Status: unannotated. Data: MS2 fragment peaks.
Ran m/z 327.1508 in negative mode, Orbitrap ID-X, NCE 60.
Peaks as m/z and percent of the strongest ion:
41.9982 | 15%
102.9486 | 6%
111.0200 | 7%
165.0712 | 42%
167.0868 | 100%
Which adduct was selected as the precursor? [M-H]-
Empirical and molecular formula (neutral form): C19H21FN2O2
Please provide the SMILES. CC(NC(=O)C(c1ccccc1)c1ccccc1)C(=O)NCCF
